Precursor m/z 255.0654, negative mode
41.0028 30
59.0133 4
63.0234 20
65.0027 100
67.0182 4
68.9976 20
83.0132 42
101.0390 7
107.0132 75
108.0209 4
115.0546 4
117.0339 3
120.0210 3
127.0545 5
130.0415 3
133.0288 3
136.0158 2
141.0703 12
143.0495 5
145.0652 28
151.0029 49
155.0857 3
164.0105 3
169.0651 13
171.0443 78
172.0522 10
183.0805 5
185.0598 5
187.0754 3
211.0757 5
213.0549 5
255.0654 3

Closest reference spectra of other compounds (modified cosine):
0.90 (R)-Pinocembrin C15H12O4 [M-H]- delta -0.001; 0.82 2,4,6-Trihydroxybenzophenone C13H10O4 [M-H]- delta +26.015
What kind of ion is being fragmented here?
[M-H]-
Neutral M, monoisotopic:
256.0736
Write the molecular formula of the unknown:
C15H12O4
Neutral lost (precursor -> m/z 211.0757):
CO2
IHD?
10
Structural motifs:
ketone, phenol, benzene ring
Name:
Pinocembrin chalcone
What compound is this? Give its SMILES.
O=C(C=Cc1ccccc1)c1c(O)cc(O)cc1O
Source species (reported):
Populus szechuanica, Populus laurifolia, Piper lanceifolium, Helichrysum acutatum, among others
MS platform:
Orbitrap ID-X
Which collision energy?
60% (normalized)
